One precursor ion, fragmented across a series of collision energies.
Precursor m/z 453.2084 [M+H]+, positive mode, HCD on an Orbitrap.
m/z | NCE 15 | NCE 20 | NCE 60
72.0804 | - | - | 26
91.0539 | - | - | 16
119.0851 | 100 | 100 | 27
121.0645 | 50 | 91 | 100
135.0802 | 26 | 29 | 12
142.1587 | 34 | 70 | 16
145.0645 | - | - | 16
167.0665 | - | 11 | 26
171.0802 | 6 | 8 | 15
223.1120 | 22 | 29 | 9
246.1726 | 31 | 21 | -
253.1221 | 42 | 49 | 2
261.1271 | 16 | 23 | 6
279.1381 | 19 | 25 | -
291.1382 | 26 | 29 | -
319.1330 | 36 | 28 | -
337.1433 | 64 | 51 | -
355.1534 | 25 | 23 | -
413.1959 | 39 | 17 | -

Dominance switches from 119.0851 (C9H11+) to 121.0645 (C8H9O+) across the collision energy range.
{"fragments": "413.1959 C24H29O6+; 355.1534 C21H23O5+; 337.1433 C21H21O4+; 253.1221 C17H17O2+; 171.0802 C12H11O+; 167.0665 C10H9F2+; 145.0645 C10H9O+; 135.0802 C9H11O+", "formula": "C24H30F2O6", "smiles": "CC1(C)OC2CC3C4CC(F)C5=CC(=O)C=CC5(C)C4(F)C(O)CC3(C)C2(C(=O)CO)O1", "name": "Fluocinolone acetonide"}
